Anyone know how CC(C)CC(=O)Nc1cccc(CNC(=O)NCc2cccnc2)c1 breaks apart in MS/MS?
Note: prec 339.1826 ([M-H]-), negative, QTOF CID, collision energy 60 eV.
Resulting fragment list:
dominant: 121.078 [C7H9N2-]
intermediate: 92.052 [C6H6N-], 119.060 [C7H7N2-], 189.115, 205.136 [C12H17N2O-]
minor: 118.031 [C7H4NO-], 176.107 [C11H14NO-]
Collision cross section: 183.2
